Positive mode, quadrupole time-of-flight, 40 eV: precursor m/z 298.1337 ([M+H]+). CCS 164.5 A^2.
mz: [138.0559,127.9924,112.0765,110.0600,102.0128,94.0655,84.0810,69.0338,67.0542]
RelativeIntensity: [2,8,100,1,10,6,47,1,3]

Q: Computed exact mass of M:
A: 297.1259
Q: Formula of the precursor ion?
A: C12H20N5O2S+
Q: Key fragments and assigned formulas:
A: 127.9924 C3H2N3OS+; 112.0765 C6H10NO+; 102.0128 C2H4N3S+; 94.0655 C6H8N+; 84.0810 C5H10N+; 67.0542 C5H7+
Q: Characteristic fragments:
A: 84.0810 = tetrahydropyridinium (piperidine type)
Q: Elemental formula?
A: C12H19N5O2S
Q: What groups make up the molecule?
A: amide, urea, piperidine
Q: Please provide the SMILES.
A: CC(C)NC(=O)N1CCC(C(=O)Nc2nncs2)CC1
